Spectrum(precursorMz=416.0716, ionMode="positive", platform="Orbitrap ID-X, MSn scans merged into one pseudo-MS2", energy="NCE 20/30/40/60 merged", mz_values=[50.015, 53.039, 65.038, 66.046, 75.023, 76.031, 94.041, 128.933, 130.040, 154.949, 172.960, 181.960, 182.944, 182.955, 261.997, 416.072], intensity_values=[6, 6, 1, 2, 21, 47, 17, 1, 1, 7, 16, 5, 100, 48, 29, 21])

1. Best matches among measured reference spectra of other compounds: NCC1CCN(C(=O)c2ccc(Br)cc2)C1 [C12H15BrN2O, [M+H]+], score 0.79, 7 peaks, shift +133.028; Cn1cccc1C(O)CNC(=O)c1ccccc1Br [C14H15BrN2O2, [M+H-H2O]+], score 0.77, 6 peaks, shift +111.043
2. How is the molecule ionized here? [M+H]+
3. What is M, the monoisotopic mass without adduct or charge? 415.0644
4. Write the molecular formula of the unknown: C18H18BrN5O2
5. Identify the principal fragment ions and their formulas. 261.997 C11H9BrN3+; 182.944 C7H4BrO+; 181.960 C7H5BrN+; 154.949 C6H4Br+; 76.031 C6H4+; 75.023 C6H3+
6. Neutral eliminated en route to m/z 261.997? C7H10N2O2
7. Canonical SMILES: [nH]1c(CCC)cc(=O)nc1-n1nc(C)cc1NC(=O)c1ccccc1Br
